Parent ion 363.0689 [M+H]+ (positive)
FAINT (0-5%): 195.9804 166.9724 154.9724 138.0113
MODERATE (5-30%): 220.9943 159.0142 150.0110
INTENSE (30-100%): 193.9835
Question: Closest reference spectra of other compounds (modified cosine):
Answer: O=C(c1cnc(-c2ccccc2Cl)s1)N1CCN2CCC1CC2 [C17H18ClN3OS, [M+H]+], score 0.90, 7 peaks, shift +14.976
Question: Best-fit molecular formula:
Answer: C16H15ClN4O2S
Question: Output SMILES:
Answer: CC(=O)NC(C)(C)c1noc(-c2cnc(-c3ccccc3Cl)s2)n1
Question: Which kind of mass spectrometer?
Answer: Bruker timsTOF Pro 2
Question: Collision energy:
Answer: 60 eV
Question: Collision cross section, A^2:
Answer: 184.8
